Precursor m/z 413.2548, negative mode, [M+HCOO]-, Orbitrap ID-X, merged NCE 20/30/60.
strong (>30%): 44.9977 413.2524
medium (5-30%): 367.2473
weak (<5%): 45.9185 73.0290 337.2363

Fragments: 367.2473 C21H35O5-
Neutral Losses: CH2O2 (formic acid from the adduct) to 367.2473
Formula: C21H36O5
Rdbe: 4
Class: Steroids and steroid derivatives / Hydroxysteroids
Groups: alcohol; steroid-type tetracycle
Name: Cortol
Smiles: CC12CCC(O)CC1CCC1C2C(O)CC2(C)C1CCC2(O)C(O)CO
